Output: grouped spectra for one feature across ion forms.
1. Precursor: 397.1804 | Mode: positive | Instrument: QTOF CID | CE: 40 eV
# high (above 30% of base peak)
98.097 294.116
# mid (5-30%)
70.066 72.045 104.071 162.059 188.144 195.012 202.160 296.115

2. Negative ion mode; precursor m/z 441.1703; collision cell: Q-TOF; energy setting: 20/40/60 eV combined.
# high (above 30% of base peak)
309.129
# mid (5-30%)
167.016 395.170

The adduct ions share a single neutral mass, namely 396.1731 from 397.1804 as [M+H]+; 396.1721 from 441.1703 as [M+HCOO]-.
Molecular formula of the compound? C19H28N2O5S
Write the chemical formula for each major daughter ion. from the [M+H]+ precursor, 294.116 C15H20NO3S+; 162.059 C6H12NO2S+; 104.071 C4H10NO2+; 98.097 C6H12N+; 72.045 C3H6NO+
2D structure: COC(=O)CCNC(=O)CCc1ccc(S(=O)(=O)N2CCCCCC2)cc1
